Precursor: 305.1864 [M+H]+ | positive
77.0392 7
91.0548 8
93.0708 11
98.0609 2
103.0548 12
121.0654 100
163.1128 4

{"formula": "C17H24N2O3", "precursor_ion": "C17H25N2O3+", "fragments": "163.1128 C11H15O+; 121.0654 C8H9O+; 103.0548 C8H7+; 93.0708 C7H9+; 91.0548 C7H7+; 77.0392 C6H5+", "smiles": "CC(C)Oc1ccc(CCNC(=O)C2(C)CCNC2=O)cc1", "instrument": "Bruker timsTOF Pro 2", "collision_energy": "40 eV", "ccs": "175.8"}
